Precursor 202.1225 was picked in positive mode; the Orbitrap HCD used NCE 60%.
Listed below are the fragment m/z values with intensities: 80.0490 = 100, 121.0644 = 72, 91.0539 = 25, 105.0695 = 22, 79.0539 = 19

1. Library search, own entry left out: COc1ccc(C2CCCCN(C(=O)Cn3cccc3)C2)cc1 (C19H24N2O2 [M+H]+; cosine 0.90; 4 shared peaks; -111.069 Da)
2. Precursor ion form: [M+H-H2O]+
3. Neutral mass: 219.1259
4. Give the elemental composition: C13H17NO2
5. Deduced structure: COc1ccc(C(=O)C2CCNCC2)cc1
